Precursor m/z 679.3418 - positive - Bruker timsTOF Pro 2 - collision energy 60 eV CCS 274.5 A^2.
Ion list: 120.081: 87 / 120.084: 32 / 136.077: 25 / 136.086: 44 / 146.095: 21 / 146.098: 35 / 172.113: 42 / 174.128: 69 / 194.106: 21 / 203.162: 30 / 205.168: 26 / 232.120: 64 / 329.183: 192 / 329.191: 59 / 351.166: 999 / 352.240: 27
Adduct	[2M+Na]+
Formula	C15H20N8O
Groups	aniline nitrogen, morpholine, pyrimidine
Smiles	Cc1cc(N2CCOC(Cn3nc(C)nc3C)C2)n2ncnc2n1
Name	2-[(3,5-dimethyl-1H-1,2,4-triazol-1-yl)methyl]-4-{5-methyl-[1,2,4]triazolo[1,5-a]pyrimidin-7-yl}morpholine
